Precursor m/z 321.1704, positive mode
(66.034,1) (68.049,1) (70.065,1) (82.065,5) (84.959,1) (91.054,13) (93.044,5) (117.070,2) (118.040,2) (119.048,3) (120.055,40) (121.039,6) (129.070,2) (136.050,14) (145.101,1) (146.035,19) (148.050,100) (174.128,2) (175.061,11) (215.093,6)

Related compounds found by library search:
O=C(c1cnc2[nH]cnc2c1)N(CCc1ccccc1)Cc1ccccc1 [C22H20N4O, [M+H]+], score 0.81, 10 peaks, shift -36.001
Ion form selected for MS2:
[M+H]+
Formulas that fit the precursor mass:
C11H24N6O3S (+0.2 ppm), C15H25FO6 (-1.2 ppm), C19H20N4O (-1.8 ppm), C16H29FOS2 (-3.9 ppm); 14 CHNOPSFCl formulas within 5 ppm
Elemental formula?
C19H20N4O
Major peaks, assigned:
175.061 C8H7N4O+, 148.050 C7H6N3O+, 146.035 C7H4N3O+, 120.055 C6H6N3+, 91.054 C7H7+
double_bond_equivalents:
12
Can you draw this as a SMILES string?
CC1CN(C(=O)c2cnc3nc[nH]c3c2)CCC1c1ccccc1
Which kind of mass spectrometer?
Orbitrap ID-X
Collision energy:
NCE 60%
